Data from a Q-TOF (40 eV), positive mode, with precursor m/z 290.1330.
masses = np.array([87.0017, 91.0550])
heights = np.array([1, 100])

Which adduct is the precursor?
[M+H]+
Candidate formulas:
C15H19N3OS (+2.9 ppm), C13H21FNO3P (+4.9 ppm), C17H17F2NO (-7.3 ppm), C8H16FN9S (+8.2 ppm); 27 CHNOPSFCl formulas within 10 ppm
What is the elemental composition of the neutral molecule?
C15H19N3OS
Inferred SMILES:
n1cc(C(=O)N(CC)C(CC)Cc2ccccc2)sn1
